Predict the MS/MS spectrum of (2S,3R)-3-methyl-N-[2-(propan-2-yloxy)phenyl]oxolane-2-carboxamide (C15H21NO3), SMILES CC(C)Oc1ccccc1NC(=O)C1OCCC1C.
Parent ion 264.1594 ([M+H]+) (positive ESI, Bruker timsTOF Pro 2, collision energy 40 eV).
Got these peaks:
**30-100%** 85.065
**5-30%** 80.050 108.045 110.061
**0-5%** 67.055 92.050 120.045 136.039
